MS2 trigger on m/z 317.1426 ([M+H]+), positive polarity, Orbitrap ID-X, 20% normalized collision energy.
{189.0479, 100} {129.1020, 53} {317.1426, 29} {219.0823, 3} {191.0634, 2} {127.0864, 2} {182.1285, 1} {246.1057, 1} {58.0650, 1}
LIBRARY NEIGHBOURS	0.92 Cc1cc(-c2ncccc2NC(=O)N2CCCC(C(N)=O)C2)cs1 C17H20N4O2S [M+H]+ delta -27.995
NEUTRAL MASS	316.1358
FORMULA	C16H20N4OS
FRAGMENTS	219.0823 C11H13N3S+, 189.0479 C10H9N2S+, 129.1020 C6H13N2O+
SMILES	CN1CCC(N(C)Cc2csc(Nc3ccccc3)n2)C1=O
